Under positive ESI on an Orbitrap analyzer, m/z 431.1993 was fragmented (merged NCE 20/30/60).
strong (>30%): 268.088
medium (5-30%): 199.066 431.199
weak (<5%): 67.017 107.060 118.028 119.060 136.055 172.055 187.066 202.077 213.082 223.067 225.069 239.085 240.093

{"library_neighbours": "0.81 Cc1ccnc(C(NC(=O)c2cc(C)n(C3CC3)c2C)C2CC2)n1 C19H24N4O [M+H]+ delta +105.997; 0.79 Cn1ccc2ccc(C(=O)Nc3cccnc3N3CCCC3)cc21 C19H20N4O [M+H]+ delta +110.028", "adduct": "[M+H]+", "formula": "C24H23FN6O", "fragments": "268.088 C15H11FN3O+, 202.077 C11H9FN3+", "smiles": "Cc1nn(-c2ccc(F)cc2)c(-n2cccc2)c1C(=O)N1CCN(c2ccccn2)CC1", "name": "1-[1-(4-FLUOROPHENYL)-3-METHYL-5-(1H-PYRROL-1-YL)-1H-PYRAZOLE-4-CARBONYL]-4-(PYRIDIN-2-YL)PIPERAZINE"}
